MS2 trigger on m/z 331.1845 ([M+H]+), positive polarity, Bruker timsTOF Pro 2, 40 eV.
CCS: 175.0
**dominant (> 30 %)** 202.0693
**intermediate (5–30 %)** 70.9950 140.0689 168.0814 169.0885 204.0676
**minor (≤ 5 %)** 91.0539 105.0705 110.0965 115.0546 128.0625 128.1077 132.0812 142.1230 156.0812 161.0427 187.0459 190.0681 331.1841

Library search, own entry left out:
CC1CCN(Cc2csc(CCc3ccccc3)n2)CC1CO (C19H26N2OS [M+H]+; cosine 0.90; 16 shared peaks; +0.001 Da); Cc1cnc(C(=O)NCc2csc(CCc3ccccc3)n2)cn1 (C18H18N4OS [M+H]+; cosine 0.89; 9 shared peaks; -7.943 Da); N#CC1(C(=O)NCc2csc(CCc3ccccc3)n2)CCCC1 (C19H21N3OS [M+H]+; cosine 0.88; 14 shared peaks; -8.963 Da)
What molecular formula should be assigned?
C19H26N2OS
Parent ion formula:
C19H27N2OS+
Q: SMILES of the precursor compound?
CC1CC(CO)CN(Cc2csc(CCc3ccccc3)n2)C1
